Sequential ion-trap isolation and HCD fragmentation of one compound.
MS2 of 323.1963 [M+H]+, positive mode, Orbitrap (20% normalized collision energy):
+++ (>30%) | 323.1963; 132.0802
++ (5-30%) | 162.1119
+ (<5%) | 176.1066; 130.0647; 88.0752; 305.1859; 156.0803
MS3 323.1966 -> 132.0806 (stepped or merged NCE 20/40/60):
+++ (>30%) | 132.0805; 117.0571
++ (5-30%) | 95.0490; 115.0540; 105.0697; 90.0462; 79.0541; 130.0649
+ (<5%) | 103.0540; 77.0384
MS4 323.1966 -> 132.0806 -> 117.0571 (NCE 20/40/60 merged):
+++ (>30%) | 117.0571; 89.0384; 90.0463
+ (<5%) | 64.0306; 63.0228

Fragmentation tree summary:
C17H27N2O4+ -(C8H17NO4)-> C9H10N+ -(CH3)-> C8H7N+
FORMULA: C17H26N2O4
NAME: 1-[(2-HYDROXY-3-METHOXYPROPYL)(2-HYDROXYETHYL)AMINO]-3-(1H-INDOL-1-YL)PROPAN-2-OL
SMILES: c12ccccc1ccn2CC(O)CN(CCO)CC(O)COC
